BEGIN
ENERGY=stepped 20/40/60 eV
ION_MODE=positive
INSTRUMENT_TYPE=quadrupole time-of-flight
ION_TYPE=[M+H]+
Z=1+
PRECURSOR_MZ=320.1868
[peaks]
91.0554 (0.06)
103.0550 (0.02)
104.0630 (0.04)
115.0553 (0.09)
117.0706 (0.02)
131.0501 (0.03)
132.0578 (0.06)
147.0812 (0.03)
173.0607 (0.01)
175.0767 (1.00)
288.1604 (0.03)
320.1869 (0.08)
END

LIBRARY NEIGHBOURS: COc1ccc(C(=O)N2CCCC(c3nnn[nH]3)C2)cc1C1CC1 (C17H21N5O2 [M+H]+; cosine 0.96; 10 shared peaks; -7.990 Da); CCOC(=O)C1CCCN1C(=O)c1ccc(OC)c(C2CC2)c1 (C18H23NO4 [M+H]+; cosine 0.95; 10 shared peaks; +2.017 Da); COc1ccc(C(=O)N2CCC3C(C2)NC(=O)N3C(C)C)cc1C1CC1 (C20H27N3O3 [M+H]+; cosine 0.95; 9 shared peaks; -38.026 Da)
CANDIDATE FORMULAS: C18H25NO4 (+3.7 ppm), C18H26ClN3 (-6.3 ppm), C13H26ClN5O2 (+6.3 ppm), C19H26FNS (+7.9 ppm); 21 CHNOPSFCl formulas within 10 ppm
FORMULA: C18H25NO4
PRECURSOR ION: C18H26NO4+
GROUPS: amide, methoxy, benzene ring, pyrrolidine
SMILES: COCC1CC(OC)CN1C(=O)c1ccc(OC)c(C2CC2)c1
